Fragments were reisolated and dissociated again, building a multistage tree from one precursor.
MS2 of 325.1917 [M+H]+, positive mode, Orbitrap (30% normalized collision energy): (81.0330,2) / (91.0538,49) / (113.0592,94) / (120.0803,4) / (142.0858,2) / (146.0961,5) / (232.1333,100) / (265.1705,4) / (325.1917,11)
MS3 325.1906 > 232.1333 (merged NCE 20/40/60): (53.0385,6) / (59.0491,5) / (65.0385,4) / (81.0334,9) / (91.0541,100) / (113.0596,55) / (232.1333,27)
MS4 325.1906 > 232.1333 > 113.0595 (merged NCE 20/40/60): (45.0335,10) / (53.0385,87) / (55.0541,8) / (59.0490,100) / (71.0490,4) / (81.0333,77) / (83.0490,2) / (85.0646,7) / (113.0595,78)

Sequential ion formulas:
C20H25N2O2+ -(C6H7N)-> C14H18NO2+ -(C8H9N)-> C6H9O2+
{"formula": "C20H24N2O2", "smiles": "COC(=O)C1(Nc2ccccc2)CCN(Cc2ccccc2)CC1"}
